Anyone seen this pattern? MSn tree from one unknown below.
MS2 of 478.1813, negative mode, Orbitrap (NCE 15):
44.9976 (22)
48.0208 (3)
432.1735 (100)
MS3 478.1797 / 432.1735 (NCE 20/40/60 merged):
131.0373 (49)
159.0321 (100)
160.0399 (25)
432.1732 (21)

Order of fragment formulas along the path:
C26H28N3O4S-, minus CH2O2 gives C25H26N3O2S-
ADDUCT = [M+HCOO]-
FORMULA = C25H27N3O2S
SMILES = O=c1ccc2ccc(OCCCCN3CCN(c4cccc5sccc45)CC3)cc2[nH]1
NAME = Brexpiprazole
